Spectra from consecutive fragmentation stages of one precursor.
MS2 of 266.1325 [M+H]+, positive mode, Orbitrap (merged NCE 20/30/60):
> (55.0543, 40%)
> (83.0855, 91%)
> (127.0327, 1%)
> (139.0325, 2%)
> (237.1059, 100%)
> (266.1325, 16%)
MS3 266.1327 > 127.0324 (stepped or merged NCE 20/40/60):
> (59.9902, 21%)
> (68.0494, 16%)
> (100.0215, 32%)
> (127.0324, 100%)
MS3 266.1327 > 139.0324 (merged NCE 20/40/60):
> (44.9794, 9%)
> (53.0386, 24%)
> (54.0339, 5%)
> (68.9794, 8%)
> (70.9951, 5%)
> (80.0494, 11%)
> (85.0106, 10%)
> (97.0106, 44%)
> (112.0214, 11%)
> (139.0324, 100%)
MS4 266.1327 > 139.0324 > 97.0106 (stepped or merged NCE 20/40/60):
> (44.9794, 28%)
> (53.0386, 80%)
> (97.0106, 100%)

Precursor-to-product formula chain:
C13H20N3OS+ -(C8H13NO)-> C5H7N2S+
C13H20N3OS+ -(C7H13NO)-> C6H7N2S+ -(CH2N2)-> C5H5S+
Question: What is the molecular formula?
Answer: C13H19N3OS
Question: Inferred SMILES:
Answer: CC1(C(=O)Nc2nc3c(s2)CNCC3)CCCC1
